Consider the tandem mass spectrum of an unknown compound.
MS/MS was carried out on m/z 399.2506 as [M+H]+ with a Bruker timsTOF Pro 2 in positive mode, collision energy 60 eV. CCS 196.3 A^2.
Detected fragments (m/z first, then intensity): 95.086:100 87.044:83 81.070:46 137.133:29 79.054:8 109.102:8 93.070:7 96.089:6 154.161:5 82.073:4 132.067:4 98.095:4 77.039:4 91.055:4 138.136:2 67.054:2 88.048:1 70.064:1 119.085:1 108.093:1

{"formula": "C20H34N2O6", "groups": "amide", "smiles": "CC1(C)CC(NC(=O)C2COCCO2)CC(C)(CNC(=O)C2COCCO2)C1"}
